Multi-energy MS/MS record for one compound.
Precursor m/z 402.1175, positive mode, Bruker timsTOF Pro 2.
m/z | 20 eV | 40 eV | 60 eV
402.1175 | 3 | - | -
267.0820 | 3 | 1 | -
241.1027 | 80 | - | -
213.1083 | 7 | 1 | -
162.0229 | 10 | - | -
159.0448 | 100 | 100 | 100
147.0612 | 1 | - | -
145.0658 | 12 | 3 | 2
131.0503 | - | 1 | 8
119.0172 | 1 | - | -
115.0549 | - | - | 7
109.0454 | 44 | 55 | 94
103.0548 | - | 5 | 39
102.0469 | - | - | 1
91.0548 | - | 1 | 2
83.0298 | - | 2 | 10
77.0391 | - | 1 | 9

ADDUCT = [M+H]+
FRAGMENTS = 109.0454 C7H6F+
FORMULA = C21H20FNO4S
SMILES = Cc1c(C(=O)N(Cc2cccc(F)c2)C2CCS(=O)(=O)C2)oc2ccccc12
NAME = N-(1,1-dioxo-1lambda6-thiolan-3-yl)-N-[(3-fluorophenyl)methyl]-3-methyl-1-benzofuran-2-carboxamide
